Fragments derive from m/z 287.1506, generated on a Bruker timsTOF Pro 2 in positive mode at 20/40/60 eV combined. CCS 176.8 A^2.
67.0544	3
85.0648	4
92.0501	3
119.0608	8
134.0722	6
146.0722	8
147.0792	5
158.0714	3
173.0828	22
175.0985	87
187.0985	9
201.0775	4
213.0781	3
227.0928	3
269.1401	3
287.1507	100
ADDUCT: [M+H]+
FORMULA: C15H18N4O2
PRECURSOR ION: C15H19N4O2+
FRAGMENTS: 187.0985 C10H11N4+, 175.0985 C9H11N4+, 173.0828 C9H9N4+
NAME: N-[4-(1-methyl-1H-1,2,4-triazol-3-yl)phenyl]oxane-3-carboxamide
SMILES: Cn1cnc(-c2ccc(NC(=O)C3CCCOC3)cc2)n1
